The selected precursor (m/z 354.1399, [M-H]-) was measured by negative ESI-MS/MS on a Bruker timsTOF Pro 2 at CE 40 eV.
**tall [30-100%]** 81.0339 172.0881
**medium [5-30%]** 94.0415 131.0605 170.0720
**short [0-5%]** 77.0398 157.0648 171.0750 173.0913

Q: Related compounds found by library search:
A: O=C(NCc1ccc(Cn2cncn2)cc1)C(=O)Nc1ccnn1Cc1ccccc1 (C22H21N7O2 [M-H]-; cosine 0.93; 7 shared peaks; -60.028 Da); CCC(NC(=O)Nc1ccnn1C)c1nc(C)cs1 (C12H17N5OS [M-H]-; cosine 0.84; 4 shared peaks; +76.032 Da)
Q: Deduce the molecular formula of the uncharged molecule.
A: C18H21N5OS
Q: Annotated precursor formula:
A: C18H20N5OS-
Q: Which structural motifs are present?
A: urea, benzene ring, pyrazole, thiazole
Q: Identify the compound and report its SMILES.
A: CCC(C)(NC(=O)Nc1ccnn1Cc1ccccc1)c1nccs1
